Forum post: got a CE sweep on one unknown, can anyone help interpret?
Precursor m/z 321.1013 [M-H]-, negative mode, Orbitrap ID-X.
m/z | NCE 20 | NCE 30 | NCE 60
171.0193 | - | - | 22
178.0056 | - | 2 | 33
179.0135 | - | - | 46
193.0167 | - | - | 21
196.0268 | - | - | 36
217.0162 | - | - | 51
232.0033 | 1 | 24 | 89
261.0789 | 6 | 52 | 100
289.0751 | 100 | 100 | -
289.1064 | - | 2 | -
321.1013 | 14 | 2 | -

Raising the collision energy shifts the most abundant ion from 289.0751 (C15H14ClN2O2-) to 261.0789 (C14H14ClN2O-).
Dominant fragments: 289.0751 C15H14ClN2O2-; 261.0789 C14H14ClN2O-; 217.0162 C11H6ClN2O-; 196.0268 C11H4N2O2-; 193.0167 C9H6ClN2O-; 178.0056 C9H5ClNO-. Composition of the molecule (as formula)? C16H19ClN2O3. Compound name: METHYL 8-CHLORO-4-[(3-METHYLBUTYL)AMINO]-2-OXO-1,2-DIHYDROQUINOLINE-3-CARBOXYLATE. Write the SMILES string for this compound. COC(=O)c1c(NCCC(C)C)c2cccc(Cl)c2[nH]c1=O.
